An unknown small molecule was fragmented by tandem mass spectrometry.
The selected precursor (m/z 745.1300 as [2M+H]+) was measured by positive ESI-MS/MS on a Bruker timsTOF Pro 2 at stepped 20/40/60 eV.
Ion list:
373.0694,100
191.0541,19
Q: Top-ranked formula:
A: C13H11F3N6O2S
Q: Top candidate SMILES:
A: O=S(=O)(c1c[nH]c2ncccc12)N1CCn2c(nnc2C(F)(F)F)C1
